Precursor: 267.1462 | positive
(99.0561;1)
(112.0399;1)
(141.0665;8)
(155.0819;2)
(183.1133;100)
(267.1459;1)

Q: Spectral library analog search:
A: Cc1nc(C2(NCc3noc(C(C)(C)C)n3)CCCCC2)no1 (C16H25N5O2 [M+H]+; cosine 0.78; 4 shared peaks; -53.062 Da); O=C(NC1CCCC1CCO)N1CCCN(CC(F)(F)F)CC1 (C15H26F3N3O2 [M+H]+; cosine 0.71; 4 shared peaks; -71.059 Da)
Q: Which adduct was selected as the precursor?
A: [M+H]+
Q: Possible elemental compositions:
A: C12H18N4O3 (+3.9 ppm), C10H15FN8 (-5.4 ppm), C12H18F4N2 (-6.3 ppm); 12 CHNOPSFCl formulas within 10 ppm
Q: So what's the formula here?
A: C12H18N4O3
Q: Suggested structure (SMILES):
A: CCCN(Cc1nnc(C)o1)C1CC(=O)N(C)C1=O
Q: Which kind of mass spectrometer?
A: Bruker timsTOF Pro 2
Q: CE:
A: 20 eV
